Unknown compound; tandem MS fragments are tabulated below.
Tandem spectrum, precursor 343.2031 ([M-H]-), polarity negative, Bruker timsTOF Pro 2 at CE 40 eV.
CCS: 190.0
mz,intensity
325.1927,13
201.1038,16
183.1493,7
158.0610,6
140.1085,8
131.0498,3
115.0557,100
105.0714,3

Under [M-H]-, neutral M equals 343.2031 + 1.0073 = 344.2104 Da.
Accurate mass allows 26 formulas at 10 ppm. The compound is C20H28N2O3 (+1.1 ppm, 8 rings plus double bonds).
The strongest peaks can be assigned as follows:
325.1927 C20H25N2O2-, loss of water (H2O)
201.1038 C12H13N2O-, loss of C8H14O2
183.1493 C10H19N2O-, loss of C10H8O2
158.0610 C10H8NO-, loss of C10H19NO2
140.1085 C8H14NO-, loss of C12H13NO2
115.0557 C9H7-, loss of C11H20N2O3
105.0714 C8H9-, loss of C12H18N2O3
Structural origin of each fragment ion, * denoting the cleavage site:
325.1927 *C1(C(=O)NCCNC(=O)CC2CCCCC2)Cc2ccccc2C1
201.1038 *NCCNC(=O)C1(*)Cc2ccccc2C1
183.1493 *NCCNC(=O)CC1CCCCC1
158.0610 *NC(=O)C1(*)Cc2ccccc2C1
The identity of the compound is O=C(CC1CCCCC1)NCCNC(=O)C1(O)Cc2ccccc2C1, formula C20H28N2O3.
